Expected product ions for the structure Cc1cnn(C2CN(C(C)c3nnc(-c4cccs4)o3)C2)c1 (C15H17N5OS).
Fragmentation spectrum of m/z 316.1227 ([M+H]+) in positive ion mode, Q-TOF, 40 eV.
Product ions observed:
```
[82.065, 100%]
[110.990, 2%]
[121.076, 9%]
[164.119, 23%]
```
